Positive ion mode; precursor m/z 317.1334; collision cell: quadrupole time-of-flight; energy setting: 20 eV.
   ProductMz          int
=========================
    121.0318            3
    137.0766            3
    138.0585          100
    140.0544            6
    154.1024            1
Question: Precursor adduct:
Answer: [M+H]+
Question: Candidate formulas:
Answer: C15H25O3PS (-0.2 ppm), C14H21FN2O3S (+1.4 ppm), C8H22FN6O2PS (+4.6 ppm), C11H19F3N2O5 (+4.8 ppm); 52 CHNOPSFCl formulas within 10 ppm
Question: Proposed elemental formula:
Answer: C14H21FN2O3S
Question: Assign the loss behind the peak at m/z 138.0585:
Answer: C10H10FNO
Question: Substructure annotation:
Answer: sulfone, urea, benzene ring, aryl fluoride
Question: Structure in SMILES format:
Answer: Cc1cc(F)ccc1CCNC(=O)NC(C)CS(C)(=O)=O
